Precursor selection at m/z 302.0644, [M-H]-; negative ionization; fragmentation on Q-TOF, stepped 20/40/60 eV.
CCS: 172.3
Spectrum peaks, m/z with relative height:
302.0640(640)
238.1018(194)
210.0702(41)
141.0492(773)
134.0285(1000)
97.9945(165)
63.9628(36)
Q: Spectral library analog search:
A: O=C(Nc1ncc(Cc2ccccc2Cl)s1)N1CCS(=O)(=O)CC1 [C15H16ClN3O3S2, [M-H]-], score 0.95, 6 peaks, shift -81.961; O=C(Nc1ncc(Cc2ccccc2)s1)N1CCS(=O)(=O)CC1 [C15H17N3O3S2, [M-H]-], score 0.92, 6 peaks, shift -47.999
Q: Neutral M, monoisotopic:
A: 303.0711
Q: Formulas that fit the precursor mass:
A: C11H17N3O3S2 (+1.8 ppm), C13H16Cl2FN3 (+3.8 ppm), C11H14FN3O4S (+9.1 ppm), C7H15ClFN5O5 (-9.6 ppm); 50 CHNOPSFCl formulas within 10 ppm
Q: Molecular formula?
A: C11H17N3O3S2
Q: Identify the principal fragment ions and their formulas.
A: 238.1018 C11H16N3OS-, 141.0492 C6H9N2S-, 134.0285 C4H8NO2S-
Q: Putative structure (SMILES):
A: CCCc1cnc(NC(=O)N2CCS(=O)(=O)CC2)s1
Q: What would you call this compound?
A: 1,1-dioxo-N-(5-propyl-1,3-thiazol-2-yl)-1lambda6-thiomorpholine-4-carboxamide
